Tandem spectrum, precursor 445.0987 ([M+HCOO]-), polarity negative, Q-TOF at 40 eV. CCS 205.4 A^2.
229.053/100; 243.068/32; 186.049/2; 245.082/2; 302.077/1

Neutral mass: 400.1005. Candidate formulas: C19H17FN4O3S (-0.1 ppm), C11H25Cl2F2N4O3P (-1.1 ppm), C19H14F6N2O (-1.3 ppm), C14H24Cl2FN4O2P (+1.8 ppm), C11H21N4O10P (+2.4 ppm); 206 CHNOPSFCl formulas within 10 ppm. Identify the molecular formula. C19H17FN4O3S. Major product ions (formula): 229.053 C11H6FN4O-. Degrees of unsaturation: 13. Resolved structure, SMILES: c1csc(COCC(O)Cn2cnc3c(cnn3-c3ccc(F)cc3)c2=O)c1.
